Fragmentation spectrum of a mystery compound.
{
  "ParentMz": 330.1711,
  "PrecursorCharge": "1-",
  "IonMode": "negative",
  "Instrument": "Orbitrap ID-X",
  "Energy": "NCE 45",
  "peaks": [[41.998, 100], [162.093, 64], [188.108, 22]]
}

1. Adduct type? [M-H]-
2. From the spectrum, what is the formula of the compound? C19H25NO4
3. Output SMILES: CC(C)c1ccccc1C(=O)NC1CCOC2(C1)CC(C(=O)O)C2
4. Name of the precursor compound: 8-[2-(propan-2-yl)benzamido]-5-oxaspiro[3.5]nonane-2-carboxylic acid
